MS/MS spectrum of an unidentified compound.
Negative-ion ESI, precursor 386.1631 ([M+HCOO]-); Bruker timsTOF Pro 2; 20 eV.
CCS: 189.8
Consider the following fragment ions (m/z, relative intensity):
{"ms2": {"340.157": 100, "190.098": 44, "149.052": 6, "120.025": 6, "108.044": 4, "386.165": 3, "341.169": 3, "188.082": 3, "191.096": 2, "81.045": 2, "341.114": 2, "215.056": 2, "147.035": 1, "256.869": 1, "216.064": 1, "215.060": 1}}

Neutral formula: C18H20FN5O. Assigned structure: C1(=O)CCC(NCc2ccc(C#N)c(F)c2)C(c2ccnn2C)N1C.
